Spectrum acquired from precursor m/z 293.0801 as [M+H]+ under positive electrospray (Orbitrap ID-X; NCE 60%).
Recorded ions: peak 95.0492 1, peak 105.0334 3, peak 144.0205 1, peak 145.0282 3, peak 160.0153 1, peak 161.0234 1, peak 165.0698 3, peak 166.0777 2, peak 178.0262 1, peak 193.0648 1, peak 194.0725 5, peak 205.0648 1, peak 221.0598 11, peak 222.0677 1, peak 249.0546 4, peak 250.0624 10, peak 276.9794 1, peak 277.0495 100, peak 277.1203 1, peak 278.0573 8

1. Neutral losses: CH3 (a methyl radical) to 278.0573
2. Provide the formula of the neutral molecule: C18H12O4
3. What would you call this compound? Karanjin
4. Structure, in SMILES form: COc1c(-c2ccccc2)oc2c(ccc3occc32)c1=O
5. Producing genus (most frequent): Pongamia
